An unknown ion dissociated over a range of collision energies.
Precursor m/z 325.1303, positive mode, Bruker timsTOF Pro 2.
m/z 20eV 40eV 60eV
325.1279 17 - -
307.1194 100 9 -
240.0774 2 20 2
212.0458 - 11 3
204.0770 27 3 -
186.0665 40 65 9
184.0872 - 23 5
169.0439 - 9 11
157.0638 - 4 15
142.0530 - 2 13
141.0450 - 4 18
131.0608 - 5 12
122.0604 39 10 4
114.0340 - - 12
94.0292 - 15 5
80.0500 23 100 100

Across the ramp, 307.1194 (C17H15N4O2+) is the base peak at the low end and 80.0500 (C5H6N+) at the high end.
Q: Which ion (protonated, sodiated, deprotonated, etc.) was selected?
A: [M+H]+
Q: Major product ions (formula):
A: 307.1194 C17H15N4O2+; 240.0774 C13H10N3O2+; 212.0458 C11H6N3O2+; 204.0770 C10H10N3O2+; 186.0665 C10H8N3O+; 184.0872 C11H10N3+; 142.0530 C9H6N2+; 141.0450 C9H5N2+
Q: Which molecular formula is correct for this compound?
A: C17H16N4O3
Q: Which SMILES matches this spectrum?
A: O=C(CCn1cccc1)Nc1cccc(-n2ccc(C(=O)O)n2)c1
